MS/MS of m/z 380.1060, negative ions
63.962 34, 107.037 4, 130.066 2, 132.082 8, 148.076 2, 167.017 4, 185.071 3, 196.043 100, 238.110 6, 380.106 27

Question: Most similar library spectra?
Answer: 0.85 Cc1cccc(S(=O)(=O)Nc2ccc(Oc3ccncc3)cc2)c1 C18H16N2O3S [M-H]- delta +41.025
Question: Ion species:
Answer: [M-H]-
Question: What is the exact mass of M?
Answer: 381.1147
Question: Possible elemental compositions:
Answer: C15H20ClN7OS (-1.5 ppm), C12H23N5O5S2 (-2.1 ppm), C20H19N3O3S (-3.8 ppm), C11H22ClF2N3O7 (+4.8 ppm); 66 CHNOPSFCl formulas within 5 ppm
Question: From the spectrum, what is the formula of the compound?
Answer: C20H19N3O3S
Question: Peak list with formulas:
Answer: 196.043 C9H10NO2S-; 167.017 C8H7O2S-; 132.082 C9H10N-; 107.037 C6H5NO-; 63.962 O2S-
Question: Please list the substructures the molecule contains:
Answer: secondary amine, aniline nitrogen, sulfonamide, benzene ring, pyridine
Question: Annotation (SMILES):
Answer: c1cncc(Oc2ccc(NS(=O)(=O)c3ccc4c(c3)CNCC4)cc2)c1
Question: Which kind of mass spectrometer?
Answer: Orbitrap ID-X, MSn scans merged into one pseudo-MS2
Question: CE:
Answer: NCE 20/40/60 merged
